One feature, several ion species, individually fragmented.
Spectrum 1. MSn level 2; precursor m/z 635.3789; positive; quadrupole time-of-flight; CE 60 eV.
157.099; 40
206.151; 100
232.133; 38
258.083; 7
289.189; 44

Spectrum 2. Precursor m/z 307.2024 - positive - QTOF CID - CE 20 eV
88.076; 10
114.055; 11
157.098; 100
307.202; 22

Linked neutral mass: 306.1948 from 635.3789 as [2M+Na]+; 306.1951 from 307.2024 as [M+H]+
formula: C17H26N2O3
fragments: from the [2M+Na]+ precursor, 289.189 C15H26N2NaO2+, 232.133 C14H18NO2+
smiles: CC(C)(C)c1cccc(OCCNC(=O)N2CCOCC2)c1
